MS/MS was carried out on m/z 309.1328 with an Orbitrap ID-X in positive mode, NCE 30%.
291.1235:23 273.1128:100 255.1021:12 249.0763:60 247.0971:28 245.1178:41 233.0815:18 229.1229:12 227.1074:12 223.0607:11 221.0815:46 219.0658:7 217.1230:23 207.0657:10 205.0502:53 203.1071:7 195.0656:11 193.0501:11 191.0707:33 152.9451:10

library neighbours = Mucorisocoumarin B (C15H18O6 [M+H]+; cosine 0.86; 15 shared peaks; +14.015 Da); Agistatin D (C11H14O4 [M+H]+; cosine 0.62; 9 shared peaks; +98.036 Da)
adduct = [M+H]+
neutral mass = 308.1260
candidate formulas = C16H20O6 (-1.5 ppm), C11H20F4O5 (+2.7 ppm), C17H21FO2S (+2.9 ppm); 17 CHNOPSFCl formulas within 5 ppm
formula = C16H20O6
fragments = 291.1235 C16H19O5+, 273.1128 C16H17O4+, 249.0763 C13H13O5+, 247.0971 C14H15O4+, 245.1178 C15H17O3+, 221.0815 C12H13O4+, 205.0502 C11H9O4+, 191.0707 C11H11O3+
smiles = COc1cc(OC)c2c(=O)oc(CC(O)CC(C)O)cc2c1
